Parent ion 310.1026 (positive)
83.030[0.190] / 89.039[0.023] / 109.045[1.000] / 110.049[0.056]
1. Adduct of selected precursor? [M+H]+
2. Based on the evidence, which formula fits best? C14H16FN3O2S
3. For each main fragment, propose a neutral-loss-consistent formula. 109.045 C7H6F+
4. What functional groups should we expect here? thioether, benzene ring, aryl fluoride
5. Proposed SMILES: O=c1[nH]nc(SCc2ccc(F)cc2)n1CC1CCCO1
6. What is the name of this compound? 3-{[(4-fluorophenyl)methyl]sulfanyl}-4-[(oxolan-2-yl)methyl]-4,5-dihydro-1H-1,2,4-triazol-5-one
7. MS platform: Bruker timsTOF Pro 2
8. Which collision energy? 60 eV
9. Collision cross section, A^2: 163.8
